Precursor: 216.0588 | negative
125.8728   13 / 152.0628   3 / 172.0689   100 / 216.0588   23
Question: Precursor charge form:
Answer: [M-H]-
Question: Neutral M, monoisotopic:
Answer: 217.0663
Question: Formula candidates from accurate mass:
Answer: C8H9F2N3O2 (-1.0 ppm), C13H12ClN (+1.1 ppm), C9H13FNO2P (-3.3 ppm), C11H8FN3O (+4.3 ppm); 5 CHNOPSFCl formulas within 5 ppm
Question: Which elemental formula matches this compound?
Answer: C8H9F2N3O2
Question: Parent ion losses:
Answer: CO2 (carbon dioxide) to 172.0689
Question: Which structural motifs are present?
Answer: carboxylic acid
Question: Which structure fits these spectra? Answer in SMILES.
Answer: O=C(O)C1CCc2nnc(C(F)F)n2C1
Question: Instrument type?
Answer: Orbitrap ID-X
Question: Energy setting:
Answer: 15% (normalized)
